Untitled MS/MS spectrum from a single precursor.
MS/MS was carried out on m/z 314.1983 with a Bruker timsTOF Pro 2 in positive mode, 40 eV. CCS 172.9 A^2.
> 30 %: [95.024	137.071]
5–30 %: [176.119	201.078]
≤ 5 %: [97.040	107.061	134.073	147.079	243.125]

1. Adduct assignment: [M+H]+
2. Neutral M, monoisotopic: 313.1903
3. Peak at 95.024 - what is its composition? C4H3N2O+
4. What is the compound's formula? C17H23N5O
5. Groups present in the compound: amide, aniline nitrogen, pyridine, pyrrolidine, pyrazole
6. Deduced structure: CC(C)n1ccc(C(=O)N(C)c2cccnc2N2CCCC2)n1
